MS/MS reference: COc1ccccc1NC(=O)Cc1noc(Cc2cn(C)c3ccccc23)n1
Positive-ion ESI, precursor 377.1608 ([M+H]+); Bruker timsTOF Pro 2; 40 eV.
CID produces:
  Peak m/z  rel. int. annotation
  109.0525         10
  124.0761         21   C7H10NO+
  132.0812         13    C9H10N+
  144.0812        100   C10H10N+
  159.0924         24
  183.0907          5
  185.0723          5
  187.0868          6
Ion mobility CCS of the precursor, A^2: 187.8
